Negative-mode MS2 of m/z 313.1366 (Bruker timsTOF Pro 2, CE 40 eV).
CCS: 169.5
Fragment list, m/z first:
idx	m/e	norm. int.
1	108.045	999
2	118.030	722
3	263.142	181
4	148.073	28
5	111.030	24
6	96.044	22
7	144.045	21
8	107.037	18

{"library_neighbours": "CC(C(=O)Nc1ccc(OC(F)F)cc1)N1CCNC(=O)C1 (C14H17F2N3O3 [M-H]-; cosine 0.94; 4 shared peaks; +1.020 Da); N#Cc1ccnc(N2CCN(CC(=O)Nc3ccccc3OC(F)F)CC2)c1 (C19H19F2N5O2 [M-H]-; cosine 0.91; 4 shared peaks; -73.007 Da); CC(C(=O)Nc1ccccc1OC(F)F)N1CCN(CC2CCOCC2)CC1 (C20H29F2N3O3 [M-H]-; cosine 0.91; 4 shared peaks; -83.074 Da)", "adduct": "[M-H]-", "neutral_mass": "314.1442", "formula": "C15H20F2N2O3", "fragments": "263.142 C14H19N2O3-; 118.030 C7H4NO-; 108.045 C6H6NO-", "smiles": "C1C(C)C(O)CN1C(C)C(=O)Nc1ccccc1OC(F)F"}
